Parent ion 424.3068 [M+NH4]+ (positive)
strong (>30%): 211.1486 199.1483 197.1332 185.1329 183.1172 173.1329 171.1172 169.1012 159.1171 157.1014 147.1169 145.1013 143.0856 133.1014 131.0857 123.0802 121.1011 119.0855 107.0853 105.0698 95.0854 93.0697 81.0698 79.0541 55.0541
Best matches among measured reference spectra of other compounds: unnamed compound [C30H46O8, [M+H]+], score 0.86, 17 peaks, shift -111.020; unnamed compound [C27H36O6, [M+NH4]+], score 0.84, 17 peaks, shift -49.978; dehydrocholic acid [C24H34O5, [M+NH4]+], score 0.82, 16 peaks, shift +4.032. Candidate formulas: C25H34N4O (-0.7 ppm), C24H38O5 (+2.6 ppm), C18H31FN10 (+3.1 ppm), C22H35FN4O2 (-3.5 ppm); 16 CHNOPSFCl formulas within 5 ppm. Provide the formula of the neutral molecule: C24H38O5. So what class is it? Bile acids, alcohols and derivatives. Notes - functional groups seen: carboxylic acid; ketone; alcohol; steroid-type tetracycle. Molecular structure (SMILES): O=C1CCC2(C)C(C1)CC(O)C1C2CC(O)C2(C)C(C(C)CCC(=O)O)CCC12. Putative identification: 7 alpha,12alpha-Dihydroxy-3-ketocholanic acid. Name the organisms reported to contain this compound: Pimelobacter simplex. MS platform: Orbitrap ID-X. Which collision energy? NCE 60.
